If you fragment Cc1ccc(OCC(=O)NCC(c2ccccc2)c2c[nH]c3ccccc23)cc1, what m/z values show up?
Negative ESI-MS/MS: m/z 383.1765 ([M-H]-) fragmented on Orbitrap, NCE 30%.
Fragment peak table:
164.0703=100% (C9H10NO2-),106.0653=45% (C7H8N-),220.0751=15%,205.0880=14% (C15H11N-),107.0493=8% (C7H7O-),383.1739=7% (C25H23N2O2-),132.0444=4% (C8H6NO-),206.0959=4% (C15H12N-),218.0958=3% (C16H12N-)
